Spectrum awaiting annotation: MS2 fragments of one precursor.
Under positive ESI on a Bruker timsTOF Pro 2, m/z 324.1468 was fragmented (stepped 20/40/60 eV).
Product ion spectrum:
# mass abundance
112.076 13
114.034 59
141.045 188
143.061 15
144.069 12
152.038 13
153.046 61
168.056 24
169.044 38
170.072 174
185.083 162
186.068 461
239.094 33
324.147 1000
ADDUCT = [M+H]+
FORMULA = C17H17N5O2
SMILES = CCN1CC(c2nc(-c3cc(N)nc4ccccc34)no2)CC1=O
NAME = 4-[3-(2-aminoquinolin-4-yl)-1,2,4-oxadiazol-5-yl]-1-ethylpyrrolidin-2-one
